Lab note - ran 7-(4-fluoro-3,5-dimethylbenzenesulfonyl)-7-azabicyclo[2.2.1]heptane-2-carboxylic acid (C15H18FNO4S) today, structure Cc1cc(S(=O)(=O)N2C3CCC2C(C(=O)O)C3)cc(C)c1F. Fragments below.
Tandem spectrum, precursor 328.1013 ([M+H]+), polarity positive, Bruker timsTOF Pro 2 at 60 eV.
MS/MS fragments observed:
large, over 30%: m/z 123.0613,103.0552,77.0393
medium, 5 to 30%: m/z 121.0461,102.0470,101.0394,97.0455
small, up to 5%: m/z 122.0557,95.0732,95.0310,94.0660,80.0502
Collision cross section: 168.2
